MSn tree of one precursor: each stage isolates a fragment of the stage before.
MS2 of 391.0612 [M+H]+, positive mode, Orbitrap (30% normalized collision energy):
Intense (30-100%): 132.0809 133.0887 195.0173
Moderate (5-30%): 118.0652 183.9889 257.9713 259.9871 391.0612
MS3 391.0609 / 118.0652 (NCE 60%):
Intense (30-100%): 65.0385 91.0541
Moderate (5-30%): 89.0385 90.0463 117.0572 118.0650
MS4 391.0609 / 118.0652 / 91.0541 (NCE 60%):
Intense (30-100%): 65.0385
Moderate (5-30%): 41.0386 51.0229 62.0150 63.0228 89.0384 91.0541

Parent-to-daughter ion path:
C18H19N2O2S3+, minus C10H11NO2S3 gives C8H8N+, minus CHN gives C7H7+
Chemical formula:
C18H18N2O2S3
2D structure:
Cc1csc(-c2cc(S(=O)(=O)N3c4ccccc4CC3C)c(C)s2)n1
